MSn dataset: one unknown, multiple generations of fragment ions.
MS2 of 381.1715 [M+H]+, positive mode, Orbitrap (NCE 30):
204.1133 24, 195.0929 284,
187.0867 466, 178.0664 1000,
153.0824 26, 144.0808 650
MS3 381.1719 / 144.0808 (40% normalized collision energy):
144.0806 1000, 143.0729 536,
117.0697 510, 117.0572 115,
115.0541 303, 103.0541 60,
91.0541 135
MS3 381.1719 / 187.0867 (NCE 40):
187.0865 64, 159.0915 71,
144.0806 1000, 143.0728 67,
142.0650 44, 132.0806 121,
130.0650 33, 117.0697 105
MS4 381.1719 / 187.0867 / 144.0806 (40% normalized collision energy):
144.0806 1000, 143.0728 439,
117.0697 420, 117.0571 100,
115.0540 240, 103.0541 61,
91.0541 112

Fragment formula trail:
C21H22FN4O2+, minus C11H12FN3O2 gives C10H10N+
C21H22FN4O2+, minus C10H11FN2O gives C11H11N2O+, minus CHNO gives C10H10N+
Formula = C21H21FN4O2
Smiles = O=C(NCCc1c[nH]c2ccccc12)NC1CC(=O)N(c2ccc(F)cc2)C1
